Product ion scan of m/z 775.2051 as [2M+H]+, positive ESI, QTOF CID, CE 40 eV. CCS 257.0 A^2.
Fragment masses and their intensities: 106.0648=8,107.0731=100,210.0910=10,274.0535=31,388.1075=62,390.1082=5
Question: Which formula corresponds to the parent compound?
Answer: C17H17N5O4S
Question: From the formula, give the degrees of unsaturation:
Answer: 12
Question: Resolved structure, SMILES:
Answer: c1(CNC(=O)c2ccc(S(=O)(=O)Nc3ccc(C)cc3)cc2)n[nH]c(=O)[nH]1
